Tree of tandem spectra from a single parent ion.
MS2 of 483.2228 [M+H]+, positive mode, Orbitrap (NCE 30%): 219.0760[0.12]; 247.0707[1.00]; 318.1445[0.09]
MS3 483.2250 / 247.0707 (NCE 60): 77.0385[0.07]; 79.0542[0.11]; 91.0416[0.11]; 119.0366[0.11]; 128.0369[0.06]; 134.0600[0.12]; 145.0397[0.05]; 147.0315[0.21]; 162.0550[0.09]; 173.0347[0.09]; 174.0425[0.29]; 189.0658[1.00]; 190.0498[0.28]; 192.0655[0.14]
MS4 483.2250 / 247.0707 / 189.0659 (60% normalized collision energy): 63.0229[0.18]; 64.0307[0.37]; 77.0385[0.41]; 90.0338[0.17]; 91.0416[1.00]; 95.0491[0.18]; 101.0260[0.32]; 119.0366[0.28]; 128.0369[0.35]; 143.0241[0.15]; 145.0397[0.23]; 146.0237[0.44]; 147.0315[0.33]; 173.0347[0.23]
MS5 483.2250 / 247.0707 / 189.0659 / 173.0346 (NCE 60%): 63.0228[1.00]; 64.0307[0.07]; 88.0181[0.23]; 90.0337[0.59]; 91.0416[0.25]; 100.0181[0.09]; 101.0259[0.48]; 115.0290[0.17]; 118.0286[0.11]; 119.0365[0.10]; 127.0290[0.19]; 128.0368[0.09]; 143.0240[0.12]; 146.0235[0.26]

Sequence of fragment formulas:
C25H31N4O6+, minus C13H20N2O2 gives C12H11N2O4+, minus C2H2O2 gives C10H9N2O2+, minus CH4 gives C9H5N2O2+
Q: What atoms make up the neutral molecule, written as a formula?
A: C25H30N4O6
Q: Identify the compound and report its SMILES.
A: COc1cc2ncn(CC(=O)NC(C(=O)NCCc3ccc(O)cc3)C(C)C)c(=O)c2cc1OC
